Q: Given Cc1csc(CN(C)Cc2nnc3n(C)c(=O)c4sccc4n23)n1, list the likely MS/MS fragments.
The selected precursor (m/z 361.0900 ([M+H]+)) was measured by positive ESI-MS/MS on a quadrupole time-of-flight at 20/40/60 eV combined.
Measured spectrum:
MAJOR: 112.022 [C5H6NS+] 155.065 [C7H11N2S+] | MODERATE: 219.034 [C9H7N4OS+] 361.091 [C15H17N6OS2+] 150.001 | MINOR: 122.006 [C6H4NS+] 72.003
